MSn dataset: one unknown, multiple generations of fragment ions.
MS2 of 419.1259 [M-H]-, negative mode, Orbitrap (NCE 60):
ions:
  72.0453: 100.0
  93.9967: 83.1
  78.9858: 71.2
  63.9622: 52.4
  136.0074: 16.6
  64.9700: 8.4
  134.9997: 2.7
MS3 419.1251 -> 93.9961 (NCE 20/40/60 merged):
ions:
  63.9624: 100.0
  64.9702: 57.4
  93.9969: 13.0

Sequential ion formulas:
C18H22F3N2O4S- -(C17H18F3NO2)-> CH4NO2S-
Formula	C18H23F3N2O4S
Smiles	c1(C(F)(F)F)ccc(CCC(=O)N2CCC(S(=O)(=O)CC(=O)NC)CC2)cc1
